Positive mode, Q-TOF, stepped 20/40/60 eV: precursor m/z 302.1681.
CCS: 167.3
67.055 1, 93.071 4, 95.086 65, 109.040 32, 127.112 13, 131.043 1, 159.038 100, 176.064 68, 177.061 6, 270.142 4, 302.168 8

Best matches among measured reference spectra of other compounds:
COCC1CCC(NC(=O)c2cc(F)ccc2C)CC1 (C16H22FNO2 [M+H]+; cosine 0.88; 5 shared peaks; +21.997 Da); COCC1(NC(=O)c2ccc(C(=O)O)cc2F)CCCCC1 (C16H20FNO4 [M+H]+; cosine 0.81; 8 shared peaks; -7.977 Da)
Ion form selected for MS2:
[M+H]+
Q: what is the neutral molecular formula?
C14H21F2N3O2
Report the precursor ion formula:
C14H22F2N3O2+
Which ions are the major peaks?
270.142 C13H18F2N3O+; 176.064 C6H8F2N3O+; 159.038 C6H5F2N2O+; 127.112 C8H15O+; 95.086 C7H11+
Give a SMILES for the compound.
COCC1(NC(=O)c2cc(C)n(C(F)F)n2)CCCCC1
